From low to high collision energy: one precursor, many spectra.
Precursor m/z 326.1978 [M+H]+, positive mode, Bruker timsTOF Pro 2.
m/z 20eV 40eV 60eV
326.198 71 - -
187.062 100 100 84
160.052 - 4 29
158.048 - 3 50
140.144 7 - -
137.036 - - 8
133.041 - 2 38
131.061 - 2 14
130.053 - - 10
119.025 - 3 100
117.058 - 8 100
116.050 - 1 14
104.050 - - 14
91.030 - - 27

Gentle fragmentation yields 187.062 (C9H7N4O+) as the main ion, while stronger fragmentation makes 119.025 (C6H3N2O+) the main ion.
1. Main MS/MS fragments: 187.062 C9H7N4O+; 133.041 C7H5N2O+; 119.025 C6H3N2O+; 117.058 C8H7N+; 104.050 C7H6N+; 91.030 C5H3N2+
2. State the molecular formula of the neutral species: C18H23N5O
3. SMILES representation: CC(C)C1N(C(=O)Nc2ccc(-n3cccn3)nc2)CC12CCC2
